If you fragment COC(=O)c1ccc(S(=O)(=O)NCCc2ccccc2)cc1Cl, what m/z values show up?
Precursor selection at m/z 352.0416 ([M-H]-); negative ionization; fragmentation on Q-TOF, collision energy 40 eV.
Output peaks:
247.9781:31 232.9686:734 185.0020:999 184.0170:301 169.0057:140 148.0407:151 141.0121:293 125.0028:62 118.0659:55 111.0010:432 105.0344:85 91.0560:290 89.0281:34
Collision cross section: 182.3
